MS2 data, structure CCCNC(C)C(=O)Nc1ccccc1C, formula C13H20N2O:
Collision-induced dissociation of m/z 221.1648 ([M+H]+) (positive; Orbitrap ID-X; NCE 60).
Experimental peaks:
peak_mz    rel_int    ion
--------------------------------
41.039     130        C3H5+
43.054     143        C3H7+
44.050     999        C2H6N+
86.097     940        C5H12N+
91.054     21         C7H7+
93.057     54         C6H7N+
